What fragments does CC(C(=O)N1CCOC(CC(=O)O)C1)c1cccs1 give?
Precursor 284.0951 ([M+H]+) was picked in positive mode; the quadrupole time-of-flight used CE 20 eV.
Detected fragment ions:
strong (above 30% of base peak): 111.0265 [C6H7S+]; 128.0710 [C6H10NO2+]; 146.0814 [C6H12NO3+]
medium (5-30%): 284.0952 [C13H18NO4S+]
weak (below 5%): 86.0596 [C4H8NO+]; 113.0224 [C5H5O3+]; 224.0741 [C11H14NO2S+]
Collision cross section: 159.7
